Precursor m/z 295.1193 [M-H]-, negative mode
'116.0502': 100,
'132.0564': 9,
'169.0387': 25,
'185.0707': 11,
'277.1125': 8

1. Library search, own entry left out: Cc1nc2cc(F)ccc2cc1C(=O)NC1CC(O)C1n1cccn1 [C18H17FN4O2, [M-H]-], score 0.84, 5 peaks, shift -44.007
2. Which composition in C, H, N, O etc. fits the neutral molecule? C16H16N4O2
3. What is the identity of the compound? 4-cyano-N-[(1S,2R,3R)-3-hydroxy-2-(1H-pyrazol-1-yl)cyclobutyl]-2-methylbenzamide
4. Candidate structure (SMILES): Cc1cc(C#N)ccc1C(=O)NC1CC(O)C1n1cccn1
5. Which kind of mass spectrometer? Bruker timsTOF Pro 2
6. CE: 40 eV
7. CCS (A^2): 190.5
